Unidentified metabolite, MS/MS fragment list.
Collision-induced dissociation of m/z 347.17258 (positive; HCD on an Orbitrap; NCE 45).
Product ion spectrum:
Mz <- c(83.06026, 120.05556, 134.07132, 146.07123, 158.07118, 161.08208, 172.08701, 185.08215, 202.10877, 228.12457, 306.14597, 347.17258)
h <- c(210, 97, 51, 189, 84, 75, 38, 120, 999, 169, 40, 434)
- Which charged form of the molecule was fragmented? [M+H]+
- What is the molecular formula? C18H18N8
- SMILES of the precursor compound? c1ccnc(C#N)c1N1CCN(c2ccc(-n3ccc(C)n3)nn2)CC1
- Compound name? 3-{4-[6-(3-methyl-1H-pyrazol-1-yl)pyridazin-3-yl]piperazin-1-yl}pyridine-2-carbonitrile
